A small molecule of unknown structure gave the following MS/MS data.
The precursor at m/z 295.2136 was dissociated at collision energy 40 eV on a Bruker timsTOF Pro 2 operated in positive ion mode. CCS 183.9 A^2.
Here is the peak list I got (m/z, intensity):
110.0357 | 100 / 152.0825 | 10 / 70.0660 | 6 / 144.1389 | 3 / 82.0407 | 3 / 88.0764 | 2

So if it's [M+H]+, the molecule itself is 295.2136 - 1.0073 = 294.2063 Da.
10 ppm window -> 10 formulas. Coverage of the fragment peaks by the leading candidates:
C12H27FN4O3 -1.3 ppm, 100%
C15H26N4O2 +2.5 ppm, 100%
C13H31N2O3P -3.1 ppm, 100%
C10H27ClN8 +5.4 ppm, 96%
Parsimony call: C15H26N4O2 (+2.5 ppm, RDBE 5) beats C12H27FN4O3, which covers the fragments equally but needs more heteroatom kinds.
Reading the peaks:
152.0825 C7H10N3O+, loss of C8H17NO
144.1389 C8H18NO+, loss of C7H9N3O
110.0357 C4H4N3O+, loss of C11H23NO
70.0660 C4H8N+, loss of C11H19N3O2; pyrrolinium (proline/pyrrolidine immonium)
The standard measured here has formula C15H26N4O2 and structure CC(C)COC1CCN(C(=O)Nc2cnn(C(C)C)c2)C1.
Isomers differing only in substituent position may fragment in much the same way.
